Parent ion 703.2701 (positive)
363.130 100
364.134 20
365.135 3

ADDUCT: [2M+Na]+
FORMULA: C17H19F3N2O2
PRECURSOR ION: C34H38F6N4NaO4+
INSTRUMENT: Bruker timsTOF Pro 2
COLLISION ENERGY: 20 eV
CCS: 242.4
